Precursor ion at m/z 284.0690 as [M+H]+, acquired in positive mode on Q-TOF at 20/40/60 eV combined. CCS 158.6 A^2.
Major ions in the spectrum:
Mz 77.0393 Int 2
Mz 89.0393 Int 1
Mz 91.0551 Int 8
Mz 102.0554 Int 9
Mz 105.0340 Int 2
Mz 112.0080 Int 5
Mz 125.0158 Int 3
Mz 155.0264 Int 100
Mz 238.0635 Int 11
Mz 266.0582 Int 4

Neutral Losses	H2O (water) to 266.0582; CH2O2 (formic acid (or H2O + CO)) to 238.0635
Formula	C13H14ClNO4
Rdbe	7
Groups	carboxylic acid; amide; methoxy; benzene ring; aryl chloride
Smiles	COc1ccc(CC(=O)NC2(C(=O)O)CC2)c(Cl)c1
